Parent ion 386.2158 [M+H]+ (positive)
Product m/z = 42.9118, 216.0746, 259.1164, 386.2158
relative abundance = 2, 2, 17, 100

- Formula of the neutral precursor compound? C18H26F3N5O
- Assign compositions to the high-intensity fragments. 259.1164 C11H14F3N4+
- Structure, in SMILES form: c1nc(NC2CCN(CC(=O)N3CCCCCC3)CC2)cc(C(F)(F)F)n1
- Which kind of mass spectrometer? Orbitrap ID-X
- Which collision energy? NCE 20
